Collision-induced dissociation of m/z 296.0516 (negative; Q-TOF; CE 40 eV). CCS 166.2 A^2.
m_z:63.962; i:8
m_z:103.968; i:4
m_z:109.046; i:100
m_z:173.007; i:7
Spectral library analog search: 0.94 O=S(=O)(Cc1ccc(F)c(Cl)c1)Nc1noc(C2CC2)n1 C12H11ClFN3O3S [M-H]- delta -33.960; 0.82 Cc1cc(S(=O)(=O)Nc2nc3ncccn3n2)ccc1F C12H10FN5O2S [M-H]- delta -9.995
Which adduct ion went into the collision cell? [M-H]-
Write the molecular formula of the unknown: C12H12FN3O3S
Product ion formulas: 173.007 C7H6FO2S-, 109.046 C7H6F-, 63.962 O2S-
Substructure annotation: sulfonamide; benzene ring; aryl fluoride
Identified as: N-(5-cyclopropyl-1,2,4-oxadiazol-3-yl)-1-(2-fluorophenyl)methanesulfonamide
Compound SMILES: O=S(=O)(Cc1ccccc1F)Nc1noc(C2CC2)n1
